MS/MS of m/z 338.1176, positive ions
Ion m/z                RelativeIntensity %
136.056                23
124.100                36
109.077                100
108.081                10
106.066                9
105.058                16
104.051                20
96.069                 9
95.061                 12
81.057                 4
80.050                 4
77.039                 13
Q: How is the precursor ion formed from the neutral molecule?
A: [M+H]+
Q: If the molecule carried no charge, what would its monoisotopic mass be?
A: 337.1096
Q: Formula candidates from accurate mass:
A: C15H17ClFN5O (-0.7 ppm), C15H19N3O4S (+2.1 ppm), C18H16ClN5 (+2.7 ppm), C13H16FN7OS (-5.3 ppm), C15H16FN3O5 (+8.7 ppm); 68 CHNOPSFCl formulas within 10 ppm
Q: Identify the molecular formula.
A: C15H19N3O4S
Q: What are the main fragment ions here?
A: 124.100 C7H12N2+; 109.077 C6H9N2+; 108.081 C7H10N+; 105.058 C7H7N+; 104.051 C7H6N+; 96.069 C5H8N2+; 95.061 C5H7N2+; 77.039 C6H5+
Q: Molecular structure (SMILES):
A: CCn1nc(C)c(S(=O)(=O)Nc2ccc(C)c(C(=O)O)c2)c1C
Q: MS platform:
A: Bruker timsTOF Pro 2
Q: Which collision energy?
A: 60 eV
Q: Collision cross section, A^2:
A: 171.6
